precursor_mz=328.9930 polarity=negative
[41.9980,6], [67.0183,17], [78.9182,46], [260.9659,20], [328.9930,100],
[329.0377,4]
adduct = [M-H]-
formula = C15H11BrN2O2
precursor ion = C15H10BrN2O2-
fragments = 260.9659 C11H6BrN2O-; 78.9182 Br-; 67.0183 C4H3O-
smiles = Cc1cc(NC(=O)c2ccco2)c2cc(Br)ccc2n1
instrument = Orbitrap ID-X
collision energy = NCE 20/45/60 merged
